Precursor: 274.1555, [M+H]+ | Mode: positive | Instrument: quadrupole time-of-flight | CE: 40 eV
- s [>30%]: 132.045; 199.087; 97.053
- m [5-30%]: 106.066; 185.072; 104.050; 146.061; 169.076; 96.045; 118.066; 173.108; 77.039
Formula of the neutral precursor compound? C15H19N3O2. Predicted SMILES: CCNCc1cccc(NC(=O)Cc2cc(C)on2)c1.
